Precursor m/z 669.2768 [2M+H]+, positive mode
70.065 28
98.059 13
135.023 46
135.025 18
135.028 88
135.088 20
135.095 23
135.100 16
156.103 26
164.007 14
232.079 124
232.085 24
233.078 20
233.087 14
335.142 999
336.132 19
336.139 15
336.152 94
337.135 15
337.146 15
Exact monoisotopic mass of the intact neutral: 334.1351. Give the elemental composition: C17H22N2O3S. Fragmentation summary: 335.142 C17H23N2O3S+. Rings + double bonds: 8. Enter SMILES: CCN(CC(=O)O)C1CC(NC(=O)C2CSc3ccccc32)C1. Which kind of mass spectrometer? Bruker timsTOF Pro 2. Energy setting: stepped 20/40/60 eV. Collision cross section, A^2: 265.3.
